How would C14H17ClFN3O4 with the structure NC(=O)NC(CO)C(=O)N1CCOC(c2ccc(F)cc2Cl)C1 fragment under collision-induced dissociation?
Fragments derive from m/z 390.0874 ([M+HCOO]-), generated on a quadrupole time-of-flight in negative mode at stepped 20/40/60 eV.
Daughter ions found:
<pre>
84.0463 = 2 <C4H6NO->
99.0204 = 100 <C3H3N2O2->
129.0302 = 8 <C4H5N2O3->
171.0014 = 31 <C8H5ClFO->
214.0434 = 6
271.0669 = 8 <C12H13ClFN2O2->
314.0713 = 76 <C13H14ClFN3O3->
390.0887 = 6
</pre>
Ion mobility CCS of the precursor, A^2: 183.1
